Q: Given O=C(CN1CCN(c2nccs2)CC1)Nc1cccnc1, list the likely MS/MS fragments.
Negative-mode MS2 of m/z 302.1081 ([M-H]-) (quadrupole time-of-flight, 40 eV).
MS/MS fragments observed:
65.0139 2 C3HN2-
82.0287 3 C4H4NO-
93.0459 100 C5H5N2-
96.0449 9 C5H6NO-
97.9941 23 C3H2N2S-
99.0025 4 C3H3N2S-
108.0553 4
119.0225 2
119.0276 2
119.0608 4 C7H7N2-
122.0720 3 C6H8N3-
125.9997 2
133.0408 6 C7H5N2O-
176.0827 5 C9H10N3O-
190.0977 4 C10H12N3O-
